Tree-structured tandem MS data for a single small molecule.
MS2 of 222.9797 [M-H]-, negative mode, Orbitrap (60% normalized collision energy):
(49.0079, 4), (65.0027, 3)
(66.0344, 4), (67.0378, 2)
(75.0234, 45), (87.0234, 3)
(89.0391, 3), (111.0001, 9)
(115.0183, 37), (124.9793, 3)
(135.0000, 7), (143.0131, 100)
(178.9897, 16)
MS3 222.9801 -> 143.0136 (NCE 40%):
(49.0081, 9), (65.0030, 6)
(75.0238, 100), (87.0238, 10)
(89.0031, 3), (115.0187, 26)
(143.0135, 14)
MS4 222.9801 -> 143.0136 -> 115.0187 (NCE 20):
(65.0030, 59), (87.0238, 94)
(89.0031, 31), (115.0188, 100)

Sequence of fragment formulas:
C10H4ClO4- -(CHClO2)-> C9H3O2- -(CO)-> C8H3O-
Q: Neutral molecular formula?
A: C10H5ClO4
Q: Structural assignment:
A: O=C(O)c1cc(=O)c2ccc(Cl)cc2o1
Q: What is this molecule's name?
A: 7-chloro-4-oxo-4H-chromene-2-carboxylic acid
